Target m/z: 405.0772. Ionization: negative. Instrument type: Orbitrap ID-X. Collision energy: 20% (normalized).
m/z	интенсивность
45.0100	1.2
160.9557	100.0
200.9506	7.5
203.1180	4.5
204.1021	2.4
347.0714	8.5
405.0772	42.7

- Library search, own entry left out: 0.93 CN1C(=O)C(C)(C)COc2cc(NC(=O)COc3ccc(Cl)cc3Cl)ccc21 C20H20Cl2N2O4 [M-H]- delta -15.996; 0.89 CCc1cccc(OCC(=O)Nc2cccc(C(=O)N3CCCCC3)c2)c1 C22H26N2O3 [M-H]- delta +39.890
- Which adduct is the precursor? [M-H]-
- Formulas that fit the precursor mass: C20H20Cl2N2O3 (-1.5 ppm), C12H20ClN8O2PS (-2.8 ppm), C16H20FO9P (+3.9 ppm); 114 CHNOPSFCl formulas within 5 ppm
- Composition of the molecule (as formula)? C20H20Cl2N2O3
- Connectivity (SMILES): O=C(COc1ccc(Cl)cc1Cl)Nc1ccc(C(=O)N2CCCCC2)cc1
